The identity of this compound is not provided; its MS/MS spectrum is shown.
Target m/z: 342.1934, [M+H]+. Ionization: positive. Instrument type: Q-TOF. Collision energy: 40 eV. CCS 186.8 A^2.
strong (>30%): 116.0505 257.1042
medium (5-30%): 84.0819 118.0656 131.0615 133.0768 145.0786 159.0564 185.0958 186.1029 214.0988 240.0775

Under [M+H]+, neutral M equals 342.1934 - 1.0073 = 341.1861 Da.
Mass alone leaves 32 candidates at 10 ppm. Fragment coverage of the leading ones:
C18H23N5O2 +2.8 ppm, 98%
C13H24ClN9 +5.3 ppm, 95%
C16H22F3N5 +9.9 ppm, 92%
best_formula=C18H23N5O2 ppm_error=+2.8 rdbe=10
So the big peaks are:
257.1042 C13H13N4O2+, loss of piperidine (C5H11N)
240.0775 C13H10N3O2+, loss of C5H14N2
214.0988 C12H12N3O+, loss of C6H12N2O
186.1029 C11H12N3+, loss of C7H12N2O2
159.0564 C9H7N2O+, loss of C9H17N3O
133.0768 C8H9N2+, loss of C10H15N3O2
131.0615 C8H7N2+, loss of C10H17N3O2
116.0505 C8H6N+, loss of C10H18N4O2
84.0819 C5H10N+, loss of C13H14N4O2; tetrahydropyridinium (piperidine type)
Which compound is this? [1-(3-{3-[(piperidin-1-yl)methyl]phenyl}-1,2,4-oxadiazol-5-yl)cyclopropyl]urea, C18H23N5O2, SMILES NC(=O)NC1(c2nc(-c3cccc(CN4CCCCC4)c3)no2)CC1.
